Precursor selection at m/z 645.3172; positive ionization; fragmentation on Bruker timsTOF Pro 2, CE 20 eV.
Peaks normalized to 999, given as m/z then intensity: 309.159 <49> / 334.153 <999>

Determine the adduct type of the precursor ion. [2M+Na]+
Proposed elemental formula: C18H21N3O2
Which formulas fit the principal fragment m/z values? 334.153 C18H21N3NaO2+
